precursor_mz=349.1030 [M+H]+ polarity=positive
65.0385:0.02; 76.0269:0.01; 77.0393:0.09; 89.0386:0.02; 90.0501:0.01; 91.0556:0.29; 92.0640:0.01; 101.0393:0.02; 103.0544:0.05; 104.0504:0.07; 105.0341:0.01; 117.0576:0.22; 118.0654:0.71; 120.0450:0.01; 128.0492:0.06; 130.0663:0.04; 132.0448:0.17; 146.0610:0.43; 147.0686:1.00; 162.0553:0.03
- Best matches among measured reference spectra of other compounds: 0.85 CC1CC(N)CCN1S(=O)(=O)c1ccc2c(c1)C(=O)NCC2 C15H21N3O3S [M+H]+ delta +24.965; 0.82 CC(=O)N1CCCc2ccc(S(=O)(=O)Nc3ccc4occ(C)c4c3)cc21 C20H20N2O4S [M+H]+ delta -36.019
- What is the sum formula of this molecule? C17H17FN2O3S
- Compound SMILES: CN1C(=O)Cc2cc(S(=O)(=O)NCCc3ccc(F)cc3)ccc21
- MS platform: Bruker timsTOF Pro 2
- Energy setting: 60 eV
- Collision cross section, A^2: 174.9
